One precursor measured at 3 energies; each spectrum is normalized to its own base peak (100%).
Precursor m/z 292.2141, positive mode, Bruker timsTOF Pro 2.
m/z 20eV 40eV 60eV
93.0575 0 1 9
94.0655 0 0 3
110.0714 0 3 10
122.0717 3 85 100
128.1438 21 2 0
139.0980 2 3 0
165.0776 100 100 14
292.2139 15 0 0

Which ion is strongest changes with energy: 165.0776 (C7H9N4O+) at the low end, 122.0717 (C6H8N3+) at the high end.
Precursor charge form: [M+H]+
Annotate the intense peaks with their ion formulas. 165.0776 C7H9N4O+, 128.1438 C8H18N+, 122.0717 C6H8N3+, 110.0714 C5H8N3+
Which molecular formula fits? C15H25N5O
What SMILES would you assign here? CC1CC1CN(C(=O)NCc1nnc2n1CCC2)C(C)C
